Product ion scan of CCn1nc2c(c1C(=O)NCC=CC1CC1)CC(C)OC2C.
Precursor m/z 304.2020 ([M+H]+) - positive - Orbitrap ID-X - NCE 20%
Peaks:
81.070 93 C6H9+
163.086 23 C9H11N2O+
304.202 999 C17H26N3O2+
